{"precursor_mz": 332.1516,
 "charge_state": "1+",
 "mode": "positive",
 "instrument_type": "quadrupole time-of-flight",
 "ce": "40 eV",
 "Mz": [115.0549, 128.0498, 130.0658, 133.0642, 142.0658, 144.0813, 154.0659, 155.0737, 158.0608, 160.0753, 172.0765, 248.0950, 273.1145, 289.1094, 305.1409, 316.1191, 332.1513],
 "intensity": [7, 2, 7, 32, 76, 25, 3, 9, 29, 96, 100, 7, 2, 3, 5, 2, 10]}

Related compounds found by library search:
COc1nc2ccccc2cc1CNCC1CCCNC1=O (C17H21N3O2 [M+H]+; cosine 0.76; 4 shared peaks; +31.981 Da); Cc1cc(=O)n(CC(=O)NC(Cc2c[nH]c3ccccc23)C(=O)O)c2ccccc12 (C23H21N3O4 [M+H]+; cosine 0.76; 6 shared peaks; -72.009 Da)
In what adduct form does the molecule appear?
[M+H]+
State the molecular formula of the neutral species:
C19H17N5O
For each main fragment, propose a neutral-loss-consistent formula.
172.0765 C11H10NO+; 160.0753 C10H10NO+; 142.0658 C10H8N+
Any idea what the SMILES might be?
c1(OC)nc2ccccc2cc1CNc1cccc(-n2cnnc2)c1
